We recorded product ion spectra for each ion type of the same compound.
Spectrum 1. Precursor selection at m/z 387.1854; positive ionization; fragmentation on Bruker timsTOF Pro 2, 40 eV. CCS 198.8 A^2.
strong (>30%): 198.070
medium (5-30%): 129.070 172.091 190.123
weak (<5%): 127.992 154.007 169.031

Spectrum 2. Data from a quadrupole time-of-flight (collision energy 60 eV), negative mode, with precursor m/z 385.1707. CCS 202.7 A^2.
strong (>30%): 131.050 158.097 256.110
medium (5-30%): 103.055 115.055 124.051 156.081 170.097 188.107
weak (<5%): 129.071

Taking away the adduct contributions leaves 386.1781 from 387.1854 as [M+H]+, 386.1780 from 385.1707 as [M-H]-.
What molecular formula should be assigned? C20H26N4O2S. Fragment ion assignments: from the [M+H]+ precursor, 198.070 C8H12N3OS+; 190.123 C12H16NO+; 172.091 C7H14N3S+; 129.070 C10H9+. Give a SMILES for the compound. CCC(CC)c1nnc(NC(=O)N2CCOC3(CCc4ccccc43)C2)s1.
